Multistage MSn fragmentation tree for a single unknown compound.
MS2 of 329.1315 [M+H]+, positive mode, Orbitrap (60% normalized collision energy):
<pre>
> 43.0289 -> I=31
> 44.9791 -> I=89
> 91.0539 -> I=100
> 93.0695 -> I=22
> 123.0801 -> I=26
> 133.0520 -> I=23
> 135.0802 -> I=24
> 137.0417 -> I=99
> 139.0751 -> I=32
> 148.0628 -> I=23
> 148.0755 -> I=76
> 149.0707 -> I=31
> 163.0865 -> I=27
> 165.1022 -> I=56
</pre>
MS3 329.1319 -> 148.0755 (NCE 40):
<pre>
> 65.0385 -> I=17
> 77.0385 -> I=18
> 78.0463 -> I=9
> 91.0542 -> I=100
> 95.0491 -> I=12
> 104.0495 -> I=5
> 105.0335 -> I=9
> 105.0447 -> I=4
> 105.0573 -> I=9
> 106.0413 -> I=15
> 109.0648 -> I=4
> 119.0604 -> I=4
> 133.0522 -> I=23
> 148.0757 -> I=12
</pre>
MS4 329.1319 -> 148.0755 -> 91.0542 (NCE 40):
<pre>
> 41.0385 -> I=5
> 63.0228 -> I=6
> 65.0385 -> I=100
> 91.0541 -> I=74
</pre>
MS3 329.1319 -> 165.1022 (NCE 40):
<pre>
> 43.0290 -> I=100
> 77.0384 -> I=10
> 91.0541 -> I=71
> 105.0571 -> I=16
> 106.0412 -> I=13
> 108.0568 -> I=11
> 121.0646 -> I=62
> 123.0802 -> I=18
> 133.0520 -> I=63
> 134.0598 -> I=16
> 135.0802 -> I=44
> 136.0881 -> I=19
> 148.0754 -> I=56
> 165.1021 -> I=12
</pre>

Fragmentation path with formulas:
C18H21N2O2S+ -(C9H11NOS)-> C9H10NO+ -(C2H3NO)-> C7H7+
C18H21N2O2S+ -(C9H8OS)-> C9H13N2O+
Question: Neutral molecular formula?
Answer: C18H20N2O2S
Question: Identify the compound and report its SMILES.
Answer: COc1cc(C=NNC(=O)CSc2ccccc2C)ccc1C
